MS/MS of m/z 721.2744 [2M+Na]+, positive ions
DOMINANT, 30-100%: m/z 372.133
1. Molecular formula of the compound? C20H19N3O3
2. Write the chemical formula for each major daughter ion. 372.133 C20H19N3NaO3+
3. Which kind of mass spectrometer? Bruker timsTOF Pro 2
4. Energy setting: 60 eV
5. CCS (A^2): 259.6
